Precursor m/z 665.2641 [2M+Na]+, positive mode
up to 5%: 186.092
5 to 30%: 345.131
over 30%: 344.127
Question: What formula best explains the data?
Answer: C17H20FNO4
Question: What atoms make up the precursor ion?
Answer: C34H40F2N2NaO8+
Question: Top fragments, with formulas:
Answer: 344.127 C17H20FNNaO4+
Question: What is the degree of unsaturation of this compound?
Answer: 8
Question: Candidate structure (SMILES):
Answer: C1CCC2C(C1)CC(C(=O)O)N2C(=O)c1ccc(OC)c(F)c1
Question: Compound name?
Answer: 1-(3-fluoro-4-methoxybenzoyl)-octahydro-1H-indole-2-carboxylic acid
Question: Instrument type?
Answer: Bruker timsTOF Pro 2
Question: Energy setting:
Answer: 40 eV
Question: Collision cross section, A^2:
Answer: 258.6
